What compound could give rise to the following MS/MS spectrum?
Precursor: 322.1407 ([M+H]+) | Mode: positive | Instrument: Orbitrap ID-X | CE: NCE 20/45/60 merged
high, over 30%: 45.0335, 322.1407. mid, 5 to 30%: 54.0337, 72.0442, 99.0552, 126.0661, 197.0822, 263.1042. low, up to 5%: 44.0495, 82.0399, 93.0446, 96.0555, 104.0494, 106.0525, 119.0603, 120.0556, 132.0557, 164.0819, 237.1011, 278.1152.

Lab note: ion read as [M+H]+, so M = 322.1407 - 1.0073 = 321.1334 Da.
Filtering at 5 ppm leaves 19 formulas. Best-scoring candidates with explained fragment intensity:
C12H20FN3O6 -0.6 ppm, 92%
C16H15N7O -1.2 ppm, 100%
C13H16FN7O2 -4.8 ppm, 99%
Best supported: C16H15N7O, mass error -1.2 ppm, RDBE 13.
So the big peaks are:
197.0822 C11H9N4+, loss of C5H7N3O
126.0661 C5H8N3O+, loss of C11H8N4
45.0335 C2H5O+, loss of C14H11N7
Annotation: c1(Nc2ccc3nnc(-c4ccccc4)n3n2)cnn(CCO)c1, C16H15N7O
